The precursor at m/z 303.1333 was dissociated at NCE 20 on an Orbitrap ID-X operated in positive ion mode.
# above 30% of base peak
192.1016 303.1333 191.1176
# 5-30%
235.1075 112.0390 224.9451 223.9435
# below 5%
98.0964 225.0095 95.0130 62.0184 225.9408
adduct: [M+H]+
formula: C16H18N2O4
fragments: 235.1075 C12H15N2O3+; 192.1016 C11H14NO2+; 191.1176 C11H15N2O+; 112.0390 C5H6NO2+; 98.0964 C6H12N+
groups: amide, furan
smiles: O=C(NC1CCCCC1NC(=O)c1ccco1)c1ccco1
name: N-[2-(2-furoylamino)cyclohexyl]-2-furamide
